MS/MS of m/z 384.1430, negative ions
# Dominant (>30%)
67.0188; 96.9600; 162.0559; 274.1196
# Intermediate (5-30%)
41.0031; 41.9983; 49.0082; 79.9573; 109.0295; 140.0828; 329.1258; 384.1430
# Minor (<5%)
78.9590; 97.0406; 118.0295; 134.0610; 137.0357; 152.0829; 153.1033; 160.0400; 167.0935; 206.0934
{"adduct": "[M-H]-", "candidate_formulas": "C17H25ClFN5S (-0.1 ppm), C17H19N7O4 (+1.1 ppm), C14H26ClF2N5OS (-3.1 ppm); 49 CHNOPSFCl formulas within 5 ppm", "formula": "C17H19N7O4", "diagnostic_ions": "41.9983 = cyanate", "rdbe": "12", "smiles": "o1cccc1-c1nc(CC(=O)N2CCN(C(=O)Cn3cnnn3)CC2)c(C)o1", "instrument": "Orbitrap ID-X, MSn scans merged into one pseudo-MS2", "collision_energy": "NCE 15/20/40/60 merged"}
